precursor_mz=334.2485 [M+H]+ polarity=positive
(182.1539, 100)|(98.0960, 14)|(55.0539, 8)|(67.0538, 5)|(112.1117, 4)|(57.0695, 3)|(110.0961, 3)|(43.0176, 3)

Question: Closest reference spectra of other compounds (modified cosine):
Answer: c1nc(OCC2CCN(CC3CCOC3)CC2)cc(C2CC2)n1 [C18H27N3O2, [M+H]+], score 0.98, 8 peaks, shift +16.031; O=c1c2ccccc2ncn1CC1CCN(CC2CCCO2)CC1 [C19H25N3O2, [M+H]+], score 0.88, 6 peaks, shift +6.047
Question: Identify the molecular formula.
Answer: C19H31N3O2
Question: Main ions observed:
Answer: 182.1539 C11H20NO+, 112.1117 C7H14N+, 110.0961 C7H12N+, 98.0960 C6H12N+, 67.0538 C5H7+, 57.0695 C4H9+, 55.0539 C4H7+
Question: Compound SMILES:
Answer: CC(C)(C)c1ccc(OCC2CCN(CC3CCOC3)CC2)nn1
Question: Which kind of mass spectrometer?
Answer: Orbitrap ID-X
Question: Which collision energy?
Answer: NCE 60
